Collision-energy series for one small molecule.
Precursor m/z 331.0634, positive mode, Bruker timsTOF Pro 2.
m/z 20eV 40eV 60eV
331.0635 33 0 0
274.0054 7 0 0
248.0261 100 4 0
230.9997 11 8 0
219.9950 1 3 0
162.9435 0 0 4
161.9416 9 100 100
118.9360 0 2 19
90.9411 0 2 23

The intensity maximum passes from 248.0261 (C8H11ClN3O2S+) at low energy to 161.9416 (C4HClNO2S+) at high energy.
- What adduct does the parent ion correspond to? [M+H]+
- Assign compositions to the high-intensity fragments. 248.0261 C8H11ClN3O2S+; 230.9997 C8H8ClN2O2S+; 161.9416 C4HClNO2S+; 118.9360 C3ClOS+
- What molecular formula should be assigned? C12H15ClN4O3S
- Give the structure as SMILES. O=C(NC1CC1)NC1CCN(C(=O)c2snc(O)c2Cl)C1
